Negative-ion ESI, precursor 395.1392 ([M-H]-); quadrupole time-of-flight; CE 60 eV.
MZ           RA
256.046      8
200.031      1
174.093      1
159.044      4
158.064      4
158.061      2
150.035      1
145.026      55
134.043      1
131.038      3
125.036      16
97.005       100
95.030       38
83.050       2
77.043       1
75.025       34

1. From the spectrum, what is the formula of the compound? C20H20F4N2O2
2. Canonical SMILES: CC(C)C(NC(=O)c1ccccc1F)C(=O)NCc1cccc(C(F)(F)F)c1
